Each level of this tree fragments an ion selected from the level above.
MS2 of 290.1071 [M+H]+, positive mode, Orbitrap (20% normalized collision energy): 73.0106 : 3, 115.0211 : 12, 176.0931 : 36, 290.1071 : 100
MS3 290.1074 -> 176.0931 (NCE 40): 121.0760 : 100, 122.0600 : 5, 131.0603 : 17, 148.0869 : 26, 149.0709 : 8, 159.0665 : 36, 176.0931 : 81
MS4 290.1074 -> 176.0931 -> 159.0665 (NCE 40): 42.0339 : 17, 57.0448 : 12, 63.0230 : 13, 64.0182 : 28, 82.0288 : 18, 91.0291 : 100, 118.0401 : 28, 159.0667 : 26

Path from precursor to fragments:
C13H16N5OS+ -(C5H6OS)-> C8H10N5+ -(H3N)-> C8H7N4+
Q: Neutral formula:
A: C13H15N5OS
Q: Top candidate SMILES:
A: Cc1nc(-c2ccnc(NC(=O)CC3CSC3)c2)n[nH]1
